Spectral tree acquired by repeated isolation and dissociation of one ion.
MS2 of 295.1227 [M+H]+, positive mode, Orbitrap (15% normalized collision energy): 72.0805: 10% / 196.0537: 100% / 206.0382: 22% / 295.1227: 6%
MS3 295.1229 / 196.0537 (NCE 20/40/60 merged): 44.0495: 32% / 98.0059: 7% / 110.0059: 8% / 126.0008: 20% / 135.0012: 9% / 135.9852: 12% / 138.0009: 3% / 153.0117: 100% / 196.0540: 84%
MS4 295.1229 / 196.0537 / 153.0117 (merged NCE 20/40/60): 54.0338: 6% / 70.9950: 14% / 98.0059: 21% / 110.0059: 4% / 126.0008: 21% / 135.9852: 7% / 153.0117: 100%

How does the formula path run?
C13H19N4O2S+, minus C5H9NO gives C8H10N3OS+, minus C2H5N gives C6H5N2OS+
Formula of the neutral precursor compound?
C13H18N4O2S
Structure, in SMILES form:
CCCC(N)C(=O)N(C)Cc1nc(=O)c2sccc2[nH]1
